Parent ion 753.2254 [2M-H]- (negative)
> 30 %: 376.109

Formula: C16H19N5O4S
Fragments: 376.109 C16H18N5O4S-
Rdbe: 10
Instrument: Bruker timsTOF Pro 2
Collision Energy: 20 eV
Ccs: 253.9
